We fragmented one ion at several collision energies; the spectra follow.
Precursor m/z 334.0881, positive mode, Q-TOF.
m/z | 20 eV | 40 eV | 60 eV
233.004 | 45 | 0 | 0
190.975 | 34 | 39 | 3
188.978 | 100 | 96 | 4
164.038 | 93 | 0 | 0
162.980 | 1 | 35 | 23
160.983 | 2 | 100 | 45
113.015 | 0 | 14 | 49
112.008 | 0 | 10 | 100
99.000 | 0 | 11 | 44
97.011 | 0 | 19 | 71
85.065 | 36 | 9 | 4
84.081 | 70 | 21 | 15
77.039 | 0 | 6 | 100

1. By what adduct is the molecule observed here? [M+H]+
2. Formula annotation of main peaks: 233.004 C9H10ClO3S+, 188.978 C7H6ClO2S+, 164.038 C5H10NO3S+, 160.983 C6H6ClOS+, 113.015 C6H6Cl+, 85.065 C5H9O+, 84.081 C5H10N+, 77.039 C6H5+
3. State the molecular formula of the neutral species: C14H20ClNO4S
4. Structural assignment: CCOc1cc(C)c(Cl)cc1S(=O)(=O)NCC1CCCO1
